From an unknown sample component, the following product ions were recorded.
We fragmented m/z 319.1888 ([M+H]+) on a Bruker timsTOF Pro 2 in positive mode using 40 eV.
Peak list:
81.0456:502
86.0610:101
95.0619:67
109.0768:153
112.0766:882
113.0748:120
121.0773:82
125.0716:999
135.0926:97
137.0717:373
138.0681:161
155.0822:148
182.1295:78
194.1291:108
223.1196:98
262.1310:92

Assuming [M+H]+, what neutral mass results? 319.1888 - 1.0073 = 318.1815 Da.
10 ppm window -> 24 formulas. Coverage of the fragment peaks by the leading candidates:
C12H23FN6O3 -0.1 ppm, 92%
C13H27N4O3P -1.7 ppm, 95%
C15H22N6O2 +3.5 ppm, 97%
C12H26N6O2S -7.1 ppm, 92%
The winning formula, C15H22N6O2, shows a +3.5 ppm deviation and RDBE 8.
How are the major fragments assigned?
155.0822 C7H11N2O2+, loss of C8H12N4
138.0681 C6H8N3O+, loss of C9H15N3O
137.0717 C7H9N2O+, loss of C8H14N4O
125.0716 C6H9N2O+, loss of C9H14N4O
112.0766 C6H10NO+, loss of C9H13N5O
109.0768 C6H9N2+, loss of C9H14N4O2
81.0456 C4H5N2+, loss of C11H18N4O2
Assigned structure CN1CCOC(CNC(=O)Cn2cccn2)C1c1ccnn1C; molecular formula C15H22N6O2.
